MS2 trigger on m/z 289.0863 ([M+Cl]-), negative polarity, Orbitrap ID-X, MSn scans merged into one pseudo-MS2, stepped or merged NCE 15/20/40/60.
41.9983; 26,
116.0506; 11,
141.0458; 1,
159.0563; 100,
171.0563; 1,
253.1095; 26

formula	C14H14N4O
precursor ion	C14H14ClN4O-
neutral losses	ClH (hydrogen chloride) to 253.1095
smiles	Cc1cc(CNC(=O)c2cc3ccccc3[nH]2)n[nH]1
